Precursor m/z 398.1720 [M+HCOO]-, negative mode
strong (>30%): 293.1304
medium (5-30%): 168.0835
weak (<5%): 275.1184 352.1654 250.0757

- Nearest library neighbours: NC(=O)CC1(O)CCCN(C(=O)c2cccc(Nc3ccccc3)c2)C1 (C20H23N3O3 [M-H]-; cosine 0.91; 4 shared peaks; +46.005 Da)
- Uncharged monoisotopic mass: 353.1739
- Formula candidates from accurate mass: C20H23N3O3 (-0.4 ppm), C11H25FN7O3P (-0.7 ppm), C20H26ClF2N (+4.6 ppm); 47 CHNOPSFCl formulas within 10 ppm
- Chemical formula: C20H23N3O3
- Can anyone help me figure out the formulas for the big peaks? 293.1304 C18H17N2O2-, 275.1184 C18H15N2O-, 168.0835 C12H10N-
- What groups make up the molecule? amide; alcohol; benzene ring; pyridine; piperidine
- Putative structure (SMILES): Cc1cccc(-c2cncc(C(=O)N3CCCC(O)(CC(N)=O)C3)c2)c1
- MS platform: Bruker timsTOF Pro 2
- Energy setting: 20/40/60 eV combined
- CCS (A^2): 191.4
